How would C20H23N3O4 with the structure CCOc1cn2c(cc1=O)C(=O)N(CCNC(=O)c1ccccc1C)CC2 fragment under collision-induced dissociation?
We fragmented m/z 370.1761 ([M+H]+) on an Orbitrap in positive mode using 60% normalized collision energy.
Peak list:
209.092,15(C10H13N2O3+)  207.076,2(C10H11N2O3+)  181.061,100(C8H9N2O3+)  162.091,15(C10H12NO+)  156.065,3  156.029,4  128.034,8  119.049,92(C8H7O+)  109.065,7  91.054,18(C7H7+)
